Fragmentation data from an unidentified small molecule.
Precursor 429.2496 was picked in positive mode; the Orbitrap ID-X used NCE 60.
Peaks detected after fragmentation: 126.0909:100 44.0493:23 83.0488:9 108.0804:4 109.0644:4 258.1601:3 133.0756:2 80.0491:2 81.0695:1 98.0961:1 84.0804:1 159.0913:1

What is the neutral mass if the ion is [M+H]+? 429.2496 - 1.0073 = 428.2423 Da.
The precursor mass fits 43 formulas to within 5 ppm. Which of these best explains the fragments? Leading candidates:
C23H32N4O4 -0.1 ppm, 100%
C16H32N10O2S -1.7 ppm, 100%
C17H33N8O3P +2.3 ppm, 100%
C16H29FN10O3 +3.5 ppm, 100%
Parsimony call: C23H32N4O4 (-0.1 ppm, RDBE 10) beats C16H32N10O2S, which covers the fragments equally but needs more heteroatom kinds.
What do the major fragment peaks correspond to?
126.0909 C7H12NO+, loss of C16H21N3O3
109.0644 C7H9O+, loss of C16H24N4O3
108.0804 C7H10N+, loss of C16H23N3O4
83.0488 C5H7O+, loss of C18H26N4O3
44.0493 C2H6N+, loss of C21H27N3O4
Fragmentation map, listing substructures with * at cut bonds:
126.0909 *CC1CCCN(C(*)=O)C1
Conclusion: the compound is O=C(C(C)NC(=O)OC(C)(C)C)N1CCCC(Cc2nc(-c3ccccc3C)no2)C1, formula C23H32N4O4.
